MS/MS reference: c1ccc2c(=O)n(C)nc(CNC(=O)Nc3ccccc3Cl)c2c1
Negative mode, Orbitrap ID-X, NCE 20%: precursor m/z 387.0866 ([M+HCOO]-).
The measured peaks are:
DOMINANT: 341.080 / 214.061 / 126.011
INTERMEDIATE: 159.056
MINOR: 44.998
